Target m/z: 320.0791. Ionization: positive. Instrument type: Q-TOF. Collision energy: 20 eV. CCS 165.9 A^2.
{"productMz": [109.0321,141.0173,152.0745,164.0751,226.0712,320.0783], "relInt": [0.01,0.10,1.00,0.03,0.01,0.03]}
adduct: [M+H]+
candidate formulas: C13H10FN5O4 (+0.4 ppm), C9H15ClN7O2P (+1.5 ppm), C13H18FNO3S2 (+1.9 ppm); 65 CHNOPSFCl formulas within 10 ppm
formula: C13H18FNO3S2
fragments: 152.0745 C5H14NO2S+; 141.0173 C7H6FS+
smiles: CCS(=O)(=O)CCN(C)C(=O)CSc1ccc(F)cc1
